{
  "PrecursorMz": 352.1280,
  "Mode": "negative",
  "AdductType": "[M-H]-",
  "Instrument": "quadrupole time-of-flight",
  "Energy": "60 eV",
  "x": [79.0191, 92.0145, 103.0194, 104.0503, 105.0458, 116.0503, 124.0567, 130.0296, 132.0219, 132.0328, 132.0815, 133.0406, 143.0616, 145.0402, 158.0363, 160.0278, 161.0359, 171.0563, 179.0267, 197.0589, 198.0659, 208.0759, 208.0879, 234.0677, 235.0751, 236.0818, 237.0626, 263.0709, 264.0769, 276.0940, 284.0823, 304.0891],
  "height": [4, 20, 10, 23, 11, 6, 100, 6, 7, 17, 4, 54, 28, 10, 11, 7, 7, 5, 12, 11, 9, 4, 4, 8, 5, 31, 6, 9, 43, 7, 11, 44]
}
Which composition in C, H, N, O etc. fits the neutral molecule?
C17H18F3N3O2
Compound:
6-[5-(furan-2-yl)-1H-pyrazole-3-carbonyl]-9-(trifluoromethyl)-6-azaspiro[3.5]nonane
Which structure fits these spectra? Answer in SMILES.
O=C(c1cc(-c2ccco2)[nH]n1)N1CCC(C(F)(F)F)C2(CCC2)C1
